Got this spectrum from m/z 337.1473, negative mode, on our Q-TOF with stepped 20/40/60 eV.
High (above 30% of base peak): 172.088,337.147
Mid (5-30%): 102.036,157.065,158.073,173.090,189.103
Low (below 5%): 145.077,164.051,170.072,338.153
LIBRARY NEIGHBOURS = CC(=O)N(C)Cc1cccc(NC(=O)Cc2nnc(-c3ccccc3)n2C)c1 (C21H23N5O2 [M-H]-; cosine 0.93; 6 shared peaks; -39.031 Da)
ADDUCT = [M-H]-
CANDIDATE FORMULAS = C19H19FN4O (+0.8 ppm), C10H22N6O7 (-1.2 ppm), C17H24FN2O2P (-4.0 ppm), C14H22N6O2S (+6.2 ppm); 49 CHNOPSFCl formulas within 10 ppm
FORMULA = C19H19FN4O
PRECURSOR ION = C19H18FN4O-
FRAGMENTS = 172.088 C10H10N3-, 170.072 C10H8N3-, 158.073 C9H8N3-
SMILES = Cc1nc(-c2ccccc2)n(CC(=O)NCCc2ccc(F)cc2)n1
